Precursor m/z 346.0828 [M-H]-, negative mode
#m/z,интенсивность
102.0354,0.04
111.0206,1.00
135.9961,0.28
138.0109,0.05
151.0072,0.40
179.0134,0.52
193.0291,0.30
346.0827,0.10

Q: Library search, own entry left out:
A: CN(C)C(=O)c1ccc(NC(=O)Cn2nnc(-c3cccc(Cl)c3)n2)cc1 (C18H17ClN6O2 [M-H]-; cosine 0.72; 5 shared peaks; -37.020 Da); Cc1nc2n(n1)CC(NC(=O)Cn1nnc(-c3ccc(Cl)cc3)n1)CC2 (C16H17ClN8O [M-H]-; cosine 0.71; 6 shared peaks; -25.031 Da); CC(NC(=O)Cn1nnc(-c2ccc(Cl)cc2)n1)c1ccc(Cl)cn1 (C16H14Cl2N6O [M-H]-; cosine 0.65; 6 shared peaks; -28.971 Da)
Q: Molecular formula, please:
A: C14H14ClN7O2
Q: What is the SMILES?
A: Cc1noc(C(C)NC(=O)Cn2nnc(-c3ccc(Cl)cc3)n2)n1
Q: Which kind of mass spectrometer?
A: Bruker timsTOF Pro 2
Q: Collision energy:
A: 20/40/60 eV combined
Q: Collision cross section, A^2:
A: 187.4
